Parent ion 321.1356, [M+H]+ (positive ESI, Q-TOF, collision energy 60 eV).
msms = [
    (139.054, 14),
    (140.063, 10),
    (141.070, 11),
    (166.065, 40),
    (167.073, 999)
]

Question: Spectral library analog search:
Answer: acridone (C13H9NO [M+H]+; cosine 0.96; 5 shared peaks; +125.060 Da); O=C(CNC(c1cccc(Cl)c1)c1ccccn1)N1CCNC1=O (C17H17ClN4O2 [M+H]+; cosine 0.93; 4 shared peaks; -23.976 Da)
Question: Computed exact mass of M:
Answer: 320.1273
Question: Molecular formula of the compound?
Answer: C18H16N4O2
Question: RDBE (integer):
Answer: 13
Question: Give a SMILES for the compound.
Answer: Cn1nc(C(=O)NC(c2ccccc2)c2ccccn2)ccc1=O
